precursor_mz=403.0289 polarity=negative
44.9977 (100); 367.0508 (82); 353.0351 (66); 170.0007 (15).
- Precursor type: [M+Cl]-
- Computed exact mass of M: 368.0598
- What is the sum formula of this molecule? C16H17ClN2O4S
- Identify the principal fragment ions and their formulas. 367.0508 C16H16ClN2O4S-, 353.0351 C15H14ClN2O4S-, 170.0007 C7H5ClNO2-
- Which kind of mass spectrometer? Orbitrap ID-X
- Energy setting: 15% (normalized)
